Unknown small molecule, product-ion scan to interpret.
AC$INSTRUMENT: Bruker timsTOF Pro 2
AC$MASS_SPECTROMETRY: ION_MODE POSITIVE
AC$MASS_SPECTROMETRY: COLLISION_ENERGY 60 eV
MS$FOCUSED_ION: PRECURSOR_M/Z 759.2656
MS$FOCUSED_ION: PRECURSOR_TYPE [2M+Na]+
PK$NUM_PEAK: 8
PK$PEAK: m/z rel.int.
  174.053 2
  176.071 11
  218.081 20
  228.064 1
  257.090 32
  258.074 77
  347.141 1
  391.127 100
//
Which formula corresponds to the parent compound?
C20H20N2O5
Annotated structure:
OC(=O)C(NC(=O)CCN1C(=O)C(C)Oc2ccccc21)c1ccccc1
Name:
(2R)-2-[3-(2-methyl-3-oxo-3,4-dihydro-2H-1,4-benzoxazin-4-yl)propanamido]-2-phenylacetic acid
